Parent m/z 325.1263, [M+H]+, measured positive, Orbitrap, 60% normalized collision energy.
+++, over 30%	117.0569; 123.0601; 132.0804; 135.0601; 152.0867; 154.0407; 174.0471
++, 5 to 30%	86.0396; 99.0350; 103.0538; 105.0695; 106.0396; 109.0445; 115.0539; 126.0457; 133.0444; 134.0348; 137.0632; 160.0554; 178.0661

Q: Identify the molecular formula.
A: C15H15F3N4O
Q: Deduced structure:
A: C1c2ccc(F)cc2CCN1C(=O)Nc1ccn(CC(F)F)n1
